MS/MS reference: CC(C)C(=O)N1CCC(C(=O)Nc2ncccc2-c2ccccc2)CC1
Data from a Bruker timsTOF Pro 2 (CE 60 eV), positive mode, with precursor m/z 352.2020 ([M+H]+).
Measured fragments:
<pre>
- 232.099|6%
- 231.092|3%
- 171.092|100%
- 154.066|81%
- 153.057|2%
- 127.055|28%
- 112.076|41%
- 94.065|16%
- 84.081|52%
- 77.039|3%
</pre>
CCS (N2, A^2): 180.9
